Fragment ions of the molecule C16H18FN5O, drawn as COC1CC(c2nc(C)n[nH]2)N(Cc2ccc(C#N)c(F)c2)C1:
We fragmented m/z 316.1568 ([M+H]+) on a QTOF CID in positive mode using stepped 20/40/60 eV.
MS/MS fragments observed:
84.0563(7%) C3H6N3+
107.0299(14%) C7H4F+
108.0279(3%)
133.0644(2%)
134.0418(100%) C8H5FN+
201.0833(45%) C12H10FN2+
207.0938(5%) C11H12FN2O+
233.1095(61%) C13H14FN2O+
284.1314(11%) C15H15FN5+
316.1571(61%) C16H19FN5O+
